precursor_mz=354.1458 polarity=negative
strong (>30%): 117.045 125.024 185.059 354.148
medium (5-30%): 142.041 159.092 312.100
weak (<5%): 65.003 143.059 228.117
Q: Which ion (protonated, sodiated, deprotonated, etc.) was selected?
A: [M-H]-
Q: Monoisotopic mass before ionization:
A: 355.1532
Q: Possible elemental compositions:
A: C19H21N3O4 (-0.4 ppm), C10H20F3N9S (+4.6 ppm), C16H28ClF2NOS (-4.9 ppm), C9H19F6N7O (-6.9 ppm), C11H22FN5O7 (+7.7 ppm); 61 CHNOPSFCl formulas within 10 ppm
Q: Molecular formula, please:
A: C19H21N3O4
Q: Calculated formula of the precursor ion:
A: C19H20N3O4-
Q: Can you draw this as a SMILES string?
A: COC(=O)c1coc(C(=O)NC(C)c2nc3ccccc3n2C(C)C)c1
Q: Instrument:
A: Bruker timsTOF Pro 2
Q: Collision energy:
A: stepped 20/40/60 eV
Q: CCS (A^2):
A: 193.0
